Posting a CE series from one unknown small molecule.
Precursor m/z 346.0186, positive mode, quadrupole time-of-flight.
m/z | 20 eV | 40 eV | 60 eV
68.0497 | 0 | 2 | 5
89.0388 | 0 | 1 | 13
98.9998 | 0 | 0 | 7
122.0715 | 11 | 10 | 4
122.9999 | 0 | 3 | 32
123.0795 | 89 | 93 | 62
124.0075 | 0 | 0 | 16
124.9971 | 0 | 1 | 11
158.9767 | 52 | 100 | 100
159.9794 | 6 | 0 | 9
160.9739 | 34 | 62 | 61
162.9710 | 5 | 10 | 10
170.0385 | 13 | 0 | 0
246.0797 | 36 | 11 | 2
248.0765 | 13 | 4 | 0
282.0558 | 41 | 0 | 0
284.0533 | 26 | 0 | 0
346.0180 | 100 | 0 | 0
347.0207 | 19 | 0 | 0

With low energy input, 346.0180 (C13H14Cl2N3O2S+) is the prominent product ion; with high energy input, 158.9767 (C7H5Cl2+) is.
{"adduct": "[M+H]+", "fragments": "170.0385 C6H8N3OS+, 158.9767 C7H5Cl2+, 124.0075 C7H5Cl+, 122.9999 C7H4Cl+, 122.0715 C6H8N3+, 89.0388 C7H5+", "formula": "C13H13Cl2N3O2S", "name": "3-cyclopropyl-5-{[(2,6-dichlorophenyl)methanesulfonyl]methyl}-1H-1,2,4-triazole", "smiles": "O=S(=O)(Cc1nc(C2CC2)n[nH]1)Cc1c(Cl)cccc1Cl"}
